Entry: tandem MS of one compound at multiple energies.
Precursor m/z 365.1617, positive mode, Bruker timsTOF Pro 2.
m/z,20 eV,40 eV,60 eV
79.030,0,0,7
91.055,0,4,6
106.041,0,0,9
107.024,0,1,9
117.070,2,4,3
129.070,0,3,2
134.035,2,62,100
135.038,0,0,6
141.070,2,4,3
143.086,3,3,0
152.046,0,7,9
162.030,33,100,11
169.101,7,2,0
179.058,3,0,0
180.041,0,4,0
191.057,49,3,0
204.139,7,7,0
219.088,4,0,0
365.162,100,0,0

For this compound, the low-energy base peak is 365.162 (C20H21N4O3+) and the high-energy base peak is 134.035 (C6H4N3O+).
- Which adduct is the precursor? [M+H]+
- Dominant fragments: 191.057 C8H7N4O2+; 162.030 C7H4N3O2+; 134.035 C6H4N3O+
- What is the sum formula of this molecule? C20H20N4O3
- Structure, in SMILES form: C(=O)(c1ccc2[nH]c(=O)[nH]c2n1)N1CC(c2ccccc2)C2COCCC21
